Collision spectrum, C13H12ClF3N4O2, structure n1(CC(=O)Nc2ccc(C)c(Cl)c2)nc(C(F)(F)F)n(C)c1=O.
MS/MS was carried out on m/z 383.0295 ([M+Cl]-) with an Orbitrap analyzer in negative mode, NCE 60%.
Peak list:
41.998 / 5.6 "CNO-"
85.040 / 12.2
140.026 / 16.0 "C5H3FN3O-"
150.999 / 9.3
166.022 / 100.0
189.002 / 8.8
195.032 / 6.1
222.019 / 14.3
